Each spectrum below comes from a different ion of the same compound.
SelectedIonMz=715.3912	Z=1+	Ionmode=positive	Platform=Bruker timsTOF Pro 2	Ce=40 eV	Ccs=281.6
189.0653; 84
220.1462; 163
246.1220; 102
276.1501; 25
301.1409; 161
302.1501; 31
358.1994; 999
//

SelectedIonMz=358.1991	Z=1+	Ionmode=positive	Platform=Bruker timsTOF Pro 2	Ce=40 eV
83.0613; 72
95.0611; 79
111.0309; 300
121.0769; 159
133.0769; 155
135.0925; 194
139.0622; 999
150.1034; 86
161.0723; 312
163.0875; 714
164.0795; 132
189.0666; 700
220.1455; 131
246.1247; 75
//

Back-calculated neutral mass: 357.1920 from 715.3912 as [2M+H]+, 357.1918 from 358.1991 as [M+H]+.
1. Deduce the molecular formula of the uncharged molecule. C17H23N7O2
2. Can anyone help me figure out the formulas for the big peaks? from the [M+H]+ precursor, 189.0666 C10H9N2O2+, 163.0875 C9H11N2O+, 161.0723 C9H9N2O+, 139.0622 C5H7N4O+, 111.0309 C3H3N4O+
3. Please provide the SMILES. CCn1cnnc1NC(=O)C1CCC(=O)N(C2CC2)C1c1nccn1C
